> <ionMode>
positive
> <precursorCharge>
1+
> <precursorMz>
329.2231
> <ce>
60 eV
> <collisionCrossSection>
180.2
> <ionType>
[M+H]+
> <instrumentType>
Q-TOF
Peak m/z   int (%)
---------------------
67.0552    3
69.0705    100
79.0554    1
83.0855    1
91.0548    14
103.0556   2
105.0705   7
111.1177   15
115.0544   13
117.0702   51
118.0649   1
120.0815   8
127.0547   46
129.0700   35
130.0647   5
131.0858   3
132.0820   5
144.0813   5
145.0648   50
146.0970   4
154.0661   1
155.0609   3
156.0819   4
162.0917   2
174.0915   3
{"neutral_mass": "328.2151", "precursor_ion": "C20H29N2O2+", "fragments": "145.0648 C10H9O+; 129.0700 C10H9+; 127.0547 C10H7+; 117.0702 C9H9+; 69.0705 C5H9+", "diagnostic_ions": "91.0548 = benzyl/tropylium", "formula": "C20H28N2O2", "groups": "amide; benzene ring; pyrrolidine", "smiles": "CC1(C(=O)N2CC(C(N)=O)C(c3ccccc3)C2)CCCCCC1"}
